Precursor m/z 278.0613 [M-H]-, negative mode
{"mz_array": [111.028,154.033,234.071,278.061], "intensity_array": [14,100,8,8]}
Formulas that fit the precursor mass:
C12H13N3O3S (+2.9 ppm), C10H15F2N3S2 (+3.7 ppm), C6H15F2N3O5S (-5.3 ppm), C6H16Cl2FN5O2 (+7.4 ppm); 39 CHNOPSFCl formulas within 10 ppm
What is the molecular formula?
C12H13N3O3S
Give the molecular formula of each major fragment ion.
234.071 C11H12N3OS-, 154.033 C7H8NOS-, 111.028 C6H7S-
Detected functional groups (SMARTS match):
carboxylic acid; amide; thiophene; pyrazole
Common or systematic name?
2-[3-(4,5-dimethylthiophene-2-amido)-1H-pyrazol-1-yl]acetic acid
Annotated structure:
Cc1cc(C(=O)Nc2ccn(CC(=O)O)n2)sc1C
MS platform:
Bruker timsTOF Pro 2
Collision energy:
20/40/60 eV combined
CCS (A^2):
167.7
